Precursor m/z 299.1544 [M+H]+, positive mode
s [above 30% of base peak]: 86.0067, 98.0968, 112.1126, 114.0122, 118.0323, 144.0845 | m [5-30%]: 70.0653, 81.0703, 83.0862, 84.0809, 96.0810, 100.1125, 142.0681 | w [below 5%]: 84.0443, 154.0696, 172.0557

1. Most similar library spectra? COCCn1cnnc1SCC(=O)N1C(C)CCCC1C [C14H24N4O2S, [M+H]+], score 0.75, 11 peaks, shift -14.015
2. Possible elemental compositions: C13H19F5N2 (+1.0 ppm), C13H22N4O2S (+2.6 ppm), C12H24ClFN2O3 (+3.9 ppm), C9H22N4O7 (-5.8 ppm); 26 CHNOPSFCl formulas within 10 ppm
3. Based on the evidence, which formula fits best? C13H22N4O2S
4. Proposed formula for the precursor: C13H23N4O2S+
5. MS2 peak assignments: 144.0845 C7H14NS+, 118.0323 C4H8NOS+, 112.1126 C7H14N+, 98.0968 C6H12N+, 86.0067 C3H4NS+
6. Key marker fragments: 84.0809 = tetrahydropyridinium (piperidine type)
7. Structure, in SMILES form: c1nnc(SCC(=O)N2CCCC(C)C2)n1CCOC
8. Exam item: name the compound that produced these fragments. 2-{[4-(2-methoxyethyl)-4H-1,2,4-triazol-3-yl]sulfanyl}-1-(3-methylpiperidin-1-yl)ethan-1-one
9. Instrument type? Bruker timsTOF Pro 2
10. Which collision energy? 60 eV
11. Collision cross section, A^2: 170.1
